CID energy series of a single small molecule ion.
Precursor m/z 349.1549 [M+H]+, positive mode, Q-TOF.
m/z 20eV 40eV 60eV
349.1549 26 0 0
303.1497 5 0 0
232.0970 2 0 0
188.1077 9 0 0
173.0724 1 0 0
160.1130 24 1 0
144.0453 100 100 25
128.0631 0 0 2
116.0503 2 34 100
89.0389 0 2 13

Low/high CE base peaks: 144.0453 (C9H6NO+) / 116.0503 (C8H6N+).
What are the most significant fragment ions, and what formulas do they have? 160.1130 C11H14N+, 144.0453 C9H6NO+, 116.0503 C8H6N+, 89.0389 C7H5+. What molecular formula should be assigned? C21H20N2O3. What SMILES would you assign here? O=C(c1cccc2cc[nH]c12)N1CCC(C(=O)O)(c2ccccc2)CC1.
